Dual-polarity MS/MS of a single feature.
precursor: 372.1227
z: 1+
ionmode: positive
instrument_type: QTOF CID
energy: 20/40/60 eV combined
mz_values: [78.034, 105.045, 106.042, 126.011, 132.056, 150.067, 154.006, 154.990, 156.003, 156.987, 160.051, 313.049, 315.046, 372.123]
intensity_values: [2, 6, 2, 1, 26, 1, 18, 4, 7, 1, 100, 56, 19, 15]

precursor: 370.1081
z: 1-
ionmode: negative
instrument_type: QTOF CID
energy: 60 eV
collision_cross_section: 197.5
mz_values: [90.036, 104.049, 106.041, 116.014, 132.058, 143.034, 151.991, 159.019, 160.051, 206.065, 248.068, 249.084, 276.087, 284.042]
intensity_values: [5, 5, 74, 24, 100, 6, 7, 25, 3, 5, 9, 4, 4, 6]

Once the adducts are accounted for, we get 371.1154 from 372.1227 as [M+H]+, 371.1154 from 370.1081 as [M-H]-.
{"formula": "C18H18ClN5O2", "fragments": "from the [M+H]+ precursor, 313.049 C15H10ClN4O2+; 160.051 C8H6N3O+; 154.006 C7H5ClNO+; 132.056 C7H6N3+", "smiles": "CCCNC(=O)c1ccc(NC(=O)c2cnc3n[nH]c(C)c3c2)cc1Cl"}
